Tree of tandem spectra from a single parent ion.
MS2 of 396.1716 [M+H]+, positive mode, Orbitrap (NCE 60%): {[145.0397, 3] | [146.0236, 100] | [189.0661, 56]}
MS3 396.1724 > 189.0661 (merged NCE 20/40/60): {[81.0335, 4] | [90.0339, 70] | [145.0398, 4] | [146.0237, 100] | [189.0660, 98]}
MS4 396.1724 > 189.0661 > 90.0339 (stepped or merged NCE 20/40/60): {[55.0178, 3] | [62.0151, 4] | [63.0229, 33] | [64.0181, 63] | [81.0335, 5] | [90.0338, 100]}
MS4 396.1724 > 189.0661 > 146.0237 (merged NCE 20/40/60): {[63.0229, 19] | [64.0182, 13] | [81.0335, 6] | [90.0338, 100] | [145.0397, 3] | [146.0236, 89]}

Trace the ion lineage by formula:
C22H23FN3O3+ -(C12H14FNO)-> C10H9N2O2+ -(C4H5NO2)-> C6H4N+
C22H23FN3O3+ -(C12H14FNO)-> C10H9N2O2+ -(C2H5N)-> C8H4NO2+
- Assigned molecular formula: C22H22FN3O3
- Which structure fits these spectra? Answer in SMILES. O=C(c1ccc(F)cc1)C1CCN(CCn2c(=O)[nH]c3ccccc3c2=O)CC1
- Name: Ketanserin
